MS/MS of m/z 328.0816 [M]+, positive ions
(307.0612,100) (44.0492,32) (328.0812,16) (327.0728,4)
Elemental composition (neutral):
C16H16N4S2
MS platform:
Orbitrap ID-X
Collision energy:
15% (normalized)
